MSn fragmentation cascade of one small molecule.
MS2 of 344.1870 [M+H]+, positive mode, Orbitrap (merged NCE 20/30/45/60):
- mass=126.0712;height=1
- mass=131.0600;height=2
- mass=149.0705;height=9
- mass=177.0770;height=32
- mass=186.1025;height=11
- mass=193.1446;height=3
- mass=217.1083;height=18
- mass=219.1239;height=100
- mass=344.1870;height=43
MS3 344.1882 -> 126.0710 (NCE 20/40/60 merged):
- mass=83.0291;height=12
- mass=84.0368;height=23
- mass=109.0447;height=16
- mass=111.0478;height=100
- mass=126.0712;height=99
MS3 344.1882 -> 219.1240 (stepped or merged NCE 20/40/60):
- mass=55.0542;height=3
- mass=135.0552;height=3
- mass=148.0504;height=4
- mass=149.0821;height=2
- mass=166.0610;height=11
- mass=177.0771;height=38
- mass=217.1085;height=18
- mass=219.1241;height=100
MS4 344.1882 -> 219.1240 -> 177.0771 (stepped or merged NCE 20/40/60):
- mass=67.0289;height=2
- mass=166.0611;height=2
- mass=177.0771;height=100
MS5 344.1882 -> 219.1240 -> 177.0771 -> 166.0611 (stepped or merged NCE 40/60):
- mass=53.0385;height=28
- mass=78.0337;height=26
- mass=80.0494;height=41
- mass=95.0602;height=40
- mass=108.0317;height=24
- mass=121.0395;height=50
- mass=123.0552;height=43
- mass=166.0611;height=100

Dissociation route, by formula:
C18H23FN5O+ -(C11H14N4O)-> C7H9FN+
C18H23FN5O+ -(C7H8FN)-> C11H15N4O+ -(C3H6)-> C8H9N4O+
Neutral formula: C18H22FN5O. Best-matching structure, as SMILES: Cc1ccc(NC(=O)Nc2c(C)nc(N3CCCC3)nc2C)cc1F.
